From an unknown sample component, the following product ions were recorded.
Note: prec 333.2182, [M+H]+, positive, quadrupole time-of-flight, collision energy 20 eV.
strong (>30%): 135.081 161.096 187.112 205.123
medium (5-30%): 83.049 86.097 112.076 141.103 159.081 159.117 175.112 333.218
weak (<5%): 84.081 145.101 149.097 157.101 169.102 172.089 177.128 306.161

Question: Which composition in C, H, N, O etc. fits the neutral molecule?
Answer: C19H28N2O3
Question: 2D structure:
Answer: Cc1ccc(CNC(=O)N(C)C2CCC2)c(OCC2CCOC2)c1
